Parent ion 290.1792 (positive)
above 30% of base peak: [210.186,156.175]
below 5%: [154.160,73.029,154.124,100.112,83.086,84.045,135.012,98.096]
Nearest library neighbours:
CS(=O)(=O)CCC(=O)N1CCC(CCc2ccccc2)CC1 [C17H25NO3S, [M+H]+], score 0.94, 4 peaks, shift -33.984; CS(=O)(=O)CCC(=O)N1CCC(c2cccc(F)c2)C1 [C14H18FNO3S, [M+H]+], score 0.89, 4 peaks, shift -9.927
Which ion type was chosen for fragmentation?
[M+H]+
Chemical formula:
C14H27NO3S
Formula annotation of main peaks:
210.186 C13H24NO+; 156.175 C10H22N+; 154.160 C10H20N+
Rings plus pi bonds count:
2
Assigned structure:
CC(C)(C)C1CCCN(C(=O)CCS(C)(=O)=O)CC1
Instrument:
Bruker timsTOF Pro 2
Which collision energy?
40 eV
Collision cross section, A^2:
170.3
